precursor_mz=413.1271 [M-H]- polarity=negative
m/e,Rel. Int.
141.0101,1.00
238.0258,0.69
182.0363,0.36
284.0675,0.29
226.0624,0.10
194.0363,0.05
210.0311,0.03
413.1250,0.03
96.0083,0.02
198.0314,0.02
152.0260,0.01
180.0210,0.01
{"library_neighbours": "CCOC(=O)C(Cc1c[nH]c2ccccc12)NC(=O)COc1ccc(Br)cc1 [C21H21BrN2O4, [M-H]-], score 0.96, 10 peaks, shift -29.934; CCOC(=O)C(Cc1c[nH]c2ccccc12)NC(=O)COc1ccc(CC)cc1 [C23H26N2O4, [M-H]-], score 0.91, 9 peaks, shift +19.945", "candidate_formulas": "C13H24F5N2O5P (+0.2 ppm), C22H23ClN2O4 (-0.6 ppm), C19H26O8S (-1.1 ppm), C16H28Cl2F4O3 (-1.9 ppm), C16H18N10O2S (+2.1 ppm); 94 CHNOPSFCl formulas within 5 ppm", "formula": "C22H23ClN2O4", "precursor_ion": "C22H22ClN2O4-", "smiles": "CCOC(=O)C(Cc1c[nH]c2ccccc12)NC(=O)COc1ccc(Cl)c(C)c1", "instrument": "Orbitrap ID-X", "collision_energy": "20% (normalized)"}
